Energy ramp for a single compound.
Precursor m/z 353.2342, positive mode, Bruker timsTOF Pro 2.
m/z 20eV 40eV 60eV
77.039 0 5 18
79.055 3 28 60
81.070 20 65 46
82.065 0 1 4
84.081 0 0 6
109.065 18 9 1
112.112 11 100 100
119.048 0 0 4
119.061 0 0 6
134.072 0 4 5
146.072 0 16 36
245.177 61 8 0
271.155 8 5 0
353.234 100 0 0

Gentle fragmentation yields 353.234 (C21H29N4O+) as the main ion, while stronger fragmentation makes 112.112 (C7H14N+) the main ion.
ADDUCT: [M+H]+
FORMULA: C21H28N4O
SMILES: CN(CCC1CCN(C(=O)C2CC2C2CC2)CC1)c1ccc(C#N)nc1
